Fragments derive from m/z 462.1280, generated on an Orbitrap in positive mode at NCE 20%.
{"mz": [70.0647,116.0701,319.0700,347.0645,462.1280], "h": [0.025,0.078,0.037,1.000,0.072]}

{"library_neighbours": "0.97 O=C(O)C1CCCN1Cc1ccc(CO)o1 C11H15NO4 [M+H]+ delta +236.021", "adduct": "[M+H]+", "formula": "C25H20FN3O3S", "precursor_ion": "C25H21FN3O3S+", "fragments": "347.0645 C20H12FN2OS+; 319.0700 C19H12FN2S+; 116.0701 C5H10NO2+", "diagnostic_ions": "70.0647 = pyrrolinium (proline/pyrrolidine immonium)", "rdbe": "17", "smiles": "N#Cc1c(-c2ccc(F)cc2)cc(-c2ccccc2)nc1SCC(=O)N1CCCC1C(=O)O"}
